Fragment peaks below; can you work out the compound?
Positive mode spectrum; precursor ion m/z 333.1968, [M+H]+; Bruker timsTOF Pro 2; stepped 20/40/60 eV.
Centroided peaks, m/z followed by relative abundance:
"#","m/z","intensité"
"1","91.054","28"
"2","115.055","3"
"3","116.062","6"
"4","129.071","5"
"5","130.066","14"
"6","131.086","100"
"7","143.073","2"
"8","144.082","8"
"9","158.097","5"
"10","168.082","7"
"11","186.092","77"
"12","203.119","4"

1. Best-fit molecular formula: C22H24N2O
2. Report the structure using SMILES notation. O=C(CCCc1c[nH]c2ccccc12)NC1CCCc2ccccc21
3. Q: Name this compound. 4-(1H-indol-3-yl)-N-[(1R)-1,2,3,4-tetrahydronaphthalen-1-yl]butanamide
